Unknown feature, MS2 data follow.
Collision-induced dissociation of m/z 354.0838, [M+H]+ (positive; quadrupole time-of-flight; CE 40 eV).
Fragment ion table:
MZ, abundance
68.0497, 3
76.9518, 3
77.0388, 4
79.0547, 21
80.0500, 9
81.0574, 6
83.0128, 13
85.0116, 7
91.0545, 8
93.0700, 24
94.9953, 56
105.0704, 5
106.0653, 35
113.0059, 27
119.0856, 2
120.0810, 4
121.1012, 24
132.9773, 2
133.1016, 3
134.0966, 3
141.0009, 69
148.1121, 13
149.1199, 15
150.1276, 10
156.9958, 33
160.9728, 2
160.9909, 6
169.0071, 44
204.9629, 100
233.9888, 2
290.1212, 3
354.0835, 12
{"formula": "C16H19NO4S2", "smiles": "Cc1cc(S(=O)(=O)N2CC3C4C=CC(CC4)C3C2)sc1C(=O)O"}
